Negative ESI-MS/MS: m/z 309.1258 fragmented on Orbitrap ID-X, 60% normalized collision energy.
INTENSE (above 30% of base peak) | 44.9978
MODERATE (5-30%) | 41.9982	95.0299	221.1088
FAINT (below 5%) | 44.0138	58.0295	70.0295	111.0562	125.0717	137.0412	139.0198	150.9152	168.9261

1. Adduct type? [M+HCOO]-
2. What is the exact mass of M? 264.1274
3. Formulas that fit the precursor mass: C14H17FN2O2 (+0.7 ppm), C7H17FN8S (-1.9 ppm), C9H18ClFN6 (+4.0 ppm); 6 CHNOPSFCl formulas within 5 ppm
4. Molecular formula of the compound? C14H17FN2O2
5. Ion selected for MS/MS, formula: C15H18FN2O4-
6. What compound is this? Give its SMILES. CC(=O)N1CCC(NC(=O)c2ccc(F)cc2)CC1
